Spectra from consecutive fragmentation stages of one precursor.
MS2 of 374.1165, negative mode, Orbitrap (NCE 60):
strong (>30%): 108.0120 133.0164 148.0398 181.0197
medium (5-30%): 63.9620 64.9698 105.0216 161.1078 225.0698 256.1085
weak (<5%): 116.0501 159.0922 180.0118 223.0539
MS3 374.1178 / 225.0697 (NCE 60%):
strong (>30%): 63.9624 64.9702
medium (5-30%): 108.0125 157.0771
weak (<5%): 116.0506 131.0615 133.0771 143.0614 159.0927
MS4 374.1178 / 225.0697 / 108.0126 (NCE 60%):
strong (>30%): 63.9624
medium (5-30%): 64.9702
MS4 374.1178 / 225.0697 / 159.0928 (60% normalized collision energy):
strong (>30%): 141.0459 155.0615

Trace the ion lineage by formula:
C18H20N3O4S-, minus C8H7NO2 gives C10H13N2O2S-, minus C8H7N gives C2H6NO2S-
C18H20N3O4S-, minus C8H7NO2 gives C10H13N2O2S-, minus H2O2S gives C10H11N2-
Ionization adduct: [M-H]-
Formula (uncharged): C18H21N3O4S
Suggested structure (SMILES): O(C)c1ccc(CC(=O)N2CCc3ccc(S(=O)(=O)NCC)cc32)nc1
